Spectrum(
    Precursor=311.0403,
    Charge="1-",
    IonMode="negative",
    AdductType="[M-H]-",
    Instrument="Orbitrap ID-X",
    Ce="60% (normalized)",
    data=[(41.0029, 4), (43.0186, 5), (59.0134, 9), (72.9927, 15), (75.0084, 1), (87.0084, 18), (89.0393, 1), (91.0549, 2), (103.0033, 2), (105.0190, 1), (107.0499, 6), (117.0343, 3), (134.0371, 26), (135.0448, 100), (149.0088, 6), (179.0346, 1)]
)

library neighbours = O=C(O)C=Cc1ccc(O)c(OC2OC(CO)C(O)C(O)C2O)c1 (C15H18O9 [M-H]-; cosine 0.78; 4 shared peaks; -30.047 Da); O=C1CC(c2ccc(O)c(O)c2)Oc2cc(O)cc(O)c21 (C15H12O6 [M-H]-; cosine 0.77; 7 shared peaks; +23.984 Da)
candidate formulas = C11H15Cl2F5 (+1.5 ppm), C13H12O9 (-1.8 ppm), C9H14ClF5N2S (-3.4 ppm), C14H16O4S2 (-4.6 ppm); 38 CHNOPSFCl formulas within 5 ppm
formula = C13H12O9
neutral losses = C9H6O3 (a caffeoyl unit) to 149.0088
class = Hydroxycinnamic acids and derivatives
smiles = O=C(C=Cc1ccc(O)c(O)c1)OC(C(=O)O)C(O)C(=O)O
name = caftaric acid
reported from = Vitis vinifera, Echinacea purpurea, Echinacea pallida, among others
